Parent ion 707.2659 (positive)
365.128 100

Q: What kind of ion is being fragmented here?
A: [2M+Na]+
Q: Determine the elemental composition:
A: C19H19FN2O3
Q: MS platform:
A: Bruker timsTOF Pro 2
Q: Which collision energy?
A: 20 eV
Q: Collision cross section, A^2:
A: 256.2
